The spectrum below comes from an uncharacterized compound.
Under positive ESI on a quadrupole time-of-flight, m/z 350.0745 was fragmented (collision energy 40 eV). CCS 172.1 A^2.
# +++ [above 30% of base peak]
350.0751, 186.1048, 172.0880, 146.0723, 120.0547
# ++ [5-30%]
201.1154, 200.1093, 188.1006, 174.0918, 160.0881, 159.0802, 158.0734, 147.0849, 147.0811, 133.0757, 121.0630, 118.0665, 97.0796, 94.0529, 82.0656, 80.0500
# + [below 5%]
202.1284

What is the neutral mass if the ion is [M+H]+? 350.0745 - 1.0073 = 349.0672 Da.
108 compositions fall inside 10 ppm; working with C14H15N5O2S2 (+1.5 ppm; RDBE 10).
Fragment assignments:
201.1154 C11H13N4+, loss of C3H3NO2S2
172.0880 C10H10N3+, loss of C4H6N2O2S2
160.0881 C9H10N3+, loss of C5H6N2O2S2
146.0723 C8H8N3+, loss of C6H8N2O2S2
120.0547 C6H6N3+, loss of C8H10N2O2S2
82.0656 C5H8N+, loss of C9H8N4O2S2
80.0500 C5H6N+, loss of C9H10N4O2S2
Our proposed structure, O=S(=O)(c1cscn1)N1CCCC(c2nnc3ccccn23)C1, matches the formula C14H15N5O2S2.
